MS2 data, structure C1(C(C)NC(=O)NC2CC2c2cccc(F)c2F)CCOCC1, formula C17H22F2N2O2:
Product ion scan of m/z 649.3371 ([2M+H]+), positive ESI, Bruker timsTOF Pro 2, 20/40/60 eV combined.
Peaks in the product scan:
95.0856 (5, C7H11+), 113.0965 (13, C7H13O+), 127.0352 (3, C7H5F2+), 130.1229 (7, C7H16NO+), 153.0515 (25, C9H7F2+), 156.1032 (3, C8H14NO2+), 170.0781 (100, C9H10F2N+), 325.1726 (84, C17H23F2N2O2+)
